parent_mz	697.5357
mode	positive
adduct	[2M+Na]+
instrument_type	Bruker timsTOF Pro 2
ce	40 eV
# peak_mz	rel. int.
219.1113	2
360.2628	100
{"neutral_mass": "337.2729", "formula": "C19H35N3O2", "fragments": "360.2628 C19H35N3NaO2+", "groups": "amide; urea; long alkyl chain", "smiles": "CN(C(=O)NCCC(=O)NC1CCCCC1)C1CCCCCCC1"}
